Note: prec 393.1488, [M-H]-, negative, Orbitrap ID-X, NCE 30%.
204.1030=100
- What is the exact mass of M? 394.1562
- Give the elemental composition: C19H26N2O5S
- Exercise: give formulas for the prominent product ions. 204.1030 C12H14NO2-
- 2D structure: c1cccc(C2CCN(C(=O)NCC3CCCCS3(=O)=O)CC2)c1C(=O)O
